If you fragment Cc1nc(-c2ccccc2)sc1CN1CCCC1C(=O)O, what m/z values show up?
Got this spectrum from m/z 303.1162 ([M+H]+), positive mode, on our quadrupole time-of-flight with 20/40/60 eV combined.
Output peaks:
Large (over 30%): [176.0538 [C10H10NS+], 188.0537 [C11H10NS+], 303.1164 [C16H19N2O2S+]]
Medium (5 to 30%): [85.0114, 100.0766 [C5H10NO+], 104.0503, 128.0712 [C6H10NO2+]]
Small (up to 5%): [70.0662 [C4H8N+]]
CCS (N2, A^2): 171.7
